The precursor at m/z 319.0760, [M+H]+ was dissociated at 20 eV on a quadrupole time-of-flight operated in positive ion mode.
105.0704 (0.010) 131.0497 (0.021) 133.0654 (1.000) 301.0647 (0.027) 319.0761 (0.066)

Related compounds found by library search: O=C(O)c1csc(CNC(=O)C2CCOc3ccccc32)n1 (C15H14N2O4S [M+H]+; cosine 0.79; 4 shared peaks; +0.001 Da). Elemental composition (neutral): C15H14N2O4S. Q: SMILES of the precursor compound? O=C(O)c1csc(CNC(=O)C2OCCc3ccccc32)n1.
